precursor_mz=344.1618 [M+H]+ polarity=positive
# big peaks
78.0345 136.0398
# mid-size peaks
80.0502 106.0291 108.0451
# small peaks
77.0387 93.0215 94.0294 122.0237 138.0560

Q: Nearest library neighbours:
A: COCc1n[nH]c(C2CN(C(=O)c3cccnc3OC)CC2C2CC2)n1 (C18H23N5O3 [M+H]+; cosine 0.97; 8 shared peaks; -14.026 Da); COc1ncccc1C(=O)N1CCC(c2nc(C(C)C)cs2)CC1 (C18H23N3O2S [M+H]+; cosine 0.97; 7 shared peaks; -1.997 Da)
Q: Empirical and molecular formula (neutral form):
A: C18H21N3O4
Q: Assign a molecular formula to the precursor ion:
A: C18H22N3O4+
Q: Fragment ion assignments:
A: 136.0398 C7H6NO2+; 108.0451 C6H6NO+; 106.0291 C6H4NO+; 93.0215 C5H3NO+; 80.0502 C5H6N+; 78.0345 C5H4N+
Q: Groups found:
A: ester; amide; methoxy; pyridine; piperidine
Q: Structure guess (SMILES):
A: COC(=O)c1cccn1C1CCN(C(=O)c2cccnc2OC)CC1
Q: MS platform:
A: Bruker timsTOF Pro 2
Q: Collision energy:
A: 60 eV
Q: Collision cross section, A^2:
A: 179.6
